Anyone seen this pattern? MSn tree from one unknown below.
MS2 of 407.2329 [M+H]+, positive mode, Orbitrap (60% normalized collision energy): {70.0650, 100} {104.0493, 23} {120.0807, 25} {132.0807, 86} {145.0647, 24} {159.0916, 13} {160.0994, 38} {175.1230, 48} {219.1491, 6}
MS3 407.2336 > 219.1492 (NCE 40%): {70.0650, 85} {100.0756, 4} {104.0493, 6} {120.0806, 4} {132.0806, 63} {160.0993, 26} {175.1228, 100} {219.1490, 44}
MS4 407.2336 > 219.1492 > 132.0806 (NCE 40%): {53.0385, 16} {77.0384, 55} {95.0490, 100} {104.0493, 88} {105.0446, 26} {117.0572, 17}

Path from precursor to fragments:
C25H31N2O3+ -(C12H12O2)-> C13H19N2O+ -(C4H9NO)-> C9H10N+
FORMULA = C25H30N2O3
SMILES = OC(COc1ccc2oc3c(c2c1)CCCC3)CN1CCN(c2ccccc2)CC1
